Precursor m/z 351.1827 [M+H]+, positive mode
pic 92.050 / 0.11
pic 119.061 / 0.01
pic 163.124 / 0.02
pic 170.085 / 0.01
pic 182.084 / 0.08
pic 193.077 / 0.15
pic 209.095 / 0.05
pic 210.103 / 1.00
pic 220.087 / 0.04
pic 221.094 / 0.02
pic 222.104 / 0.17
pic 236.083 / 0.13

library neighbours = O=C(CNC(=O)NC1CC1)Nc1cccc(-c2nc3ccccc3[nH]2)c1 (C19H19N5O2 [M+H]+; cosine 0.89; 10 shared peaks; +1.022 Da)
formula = C20H22N4O2
smiles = CC(C)(C)C(=O)NCC(=O)Nc1cccc(-c2nc3ccccc3[nH]2)c1
name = N-({[3-(1H-1,3-benzodiazol-2-yl)phenyl]carbamoyl}methyl)-2,2-dimethylpropanamide
instrument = Bruker timsTOF Pro 2
collision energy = 60 eV
ccs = 186.0
